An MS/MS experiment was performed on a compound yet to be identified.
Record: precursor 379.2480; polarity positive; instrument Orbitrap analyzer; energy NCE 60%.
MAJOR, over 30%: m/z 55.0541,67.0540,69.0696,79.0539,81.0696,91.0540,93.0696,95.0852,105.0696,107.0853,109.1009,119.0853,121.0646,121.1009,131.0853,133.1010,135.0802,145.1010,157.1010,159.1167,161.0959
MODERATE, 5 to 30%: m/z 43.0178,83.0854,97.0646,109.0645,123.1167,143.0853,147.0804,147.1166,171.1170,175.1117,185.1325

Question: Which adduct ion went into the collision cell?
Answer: [M+H]+
Question: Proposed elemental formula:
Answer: C22H34O5
Question: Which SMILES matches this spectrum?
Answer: CC(=O)OCC1=CC(=O)CC2C1(C)CCC(C)C2(C)CCC(C)CC(=O)O
